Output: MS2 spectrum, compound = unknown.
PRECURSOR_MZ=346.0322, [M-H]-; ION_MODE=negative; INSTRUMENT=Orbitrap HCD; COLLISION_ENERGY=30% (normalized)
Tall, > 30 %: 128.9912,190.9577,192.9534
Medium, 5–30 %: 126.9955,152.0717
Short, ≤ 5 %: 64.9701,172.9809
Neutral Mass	347.0394
Precursor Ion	C14H14ClFNO4S-
Fragments	152.0717 C8H10NO2-, 128.9912 C6H3ClF-
Formula	C14H15ClFNO4S
Rdbe	7
Groups	carboxylic acid; sulfonamide; benzene ring; pyrrolidine; aryl fluoride; aryl chloride
Smiles	O=C(O)C1C2CCCC2CN1S(=O)(=O)c1cccc(Cl)c1F
